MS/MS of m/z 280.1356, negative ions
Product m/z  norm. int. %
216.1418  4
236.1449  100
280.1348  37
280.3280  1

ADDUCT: [M-H]-
FORMULA: C15H20FNO3
FRAGMENTS: 236.1449 C14H19FNO-
SMILES: CCN(Cc1ccc(C(=O)O)cc1F)CC1CCOC1
NAME: 4-({ethyl[(oxolan-3-yl)methyl]amino}methyl)-3-fluorobenzoic acid
INSTRUMENT: Bruker timsTOF Pro 2
COLLISION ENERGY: 20 eV
CCS: 186.8
